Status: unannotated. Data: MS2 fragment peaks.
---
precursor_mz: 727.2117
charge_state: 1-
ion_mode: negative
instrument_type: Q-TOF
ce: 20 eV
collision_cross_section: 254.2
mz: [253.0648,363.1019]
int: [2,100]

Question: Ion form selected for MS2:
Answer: [2M-H]-
Question: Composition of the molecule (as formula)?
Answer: C17H20N2O5S
Question: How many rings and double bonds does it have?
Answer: 9
Question: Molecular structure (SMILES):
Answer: CC(=O)N1CCCc2cc(S(=O)(=O)NC3C=CC(C(=O)O)C3)ccc21
Question: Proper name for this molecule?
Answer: 4-(1-acetyl-1,2,3,4-tetrahydroquinoline-6-sulfonamido)cyclopent-2-ene-1-carboxylic acid
